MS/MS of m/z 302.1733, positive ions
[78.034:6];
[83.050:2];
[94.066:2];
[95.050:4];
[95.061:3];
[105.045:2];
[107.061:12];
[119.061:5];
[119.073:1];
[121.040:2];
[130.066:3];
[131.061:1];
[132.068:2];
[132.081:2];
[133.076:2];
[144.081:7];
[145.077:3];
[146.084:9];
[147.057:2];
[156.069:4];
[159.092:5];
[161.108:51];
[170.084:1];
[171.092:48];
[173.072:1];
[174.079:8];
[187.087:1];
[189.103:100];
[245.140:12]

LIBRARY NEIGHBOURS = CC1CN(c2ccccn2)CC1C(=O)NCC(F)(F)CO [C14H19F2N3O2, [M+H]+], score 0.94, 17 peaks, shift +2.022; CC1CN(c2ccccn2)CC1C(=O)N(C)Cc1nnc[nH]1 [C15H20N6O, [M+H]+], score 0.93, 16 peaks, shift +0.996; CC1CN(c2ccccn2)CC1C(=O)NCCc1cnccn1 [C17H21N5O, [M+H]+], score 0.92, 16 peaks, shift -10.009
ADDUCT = [M+H]+
NEUTRAL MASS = 301.1651
FORMULA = C14H19N7O
FRAGMENTS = 189.103 C11H13N2O+; 171.092 C11H11N2+; 161.108 C10H13N2+
RDBE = 9
NAME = (3S,4S)-4-methyl-N-[(1-methyl-1H-1,2,3,4-tetrazol-5-yl)methyl]-1-(pyridin-2-yl)pyrrolidine-3-carboxamide
SMILES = CC1CN(c2ccccn2)CC1C(=O)NCc1nnnn1C
INSTRUMENT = Bruker timsTOF Pro 2
COLLISION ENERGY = 40 eV
